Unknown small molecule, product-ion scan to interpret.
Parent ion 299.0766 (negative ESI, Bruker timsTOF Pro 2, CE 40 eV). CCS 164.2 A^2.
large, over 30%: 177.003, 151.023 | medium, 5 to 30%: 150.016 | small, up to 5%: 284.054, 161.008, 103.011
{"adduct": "[M-H]-", "formula": "C12H11F3N4O2", "smiles": "COC(C(=O)Nc1nnc(C(F)(F)F)[nH]1)c1ccccc1"}
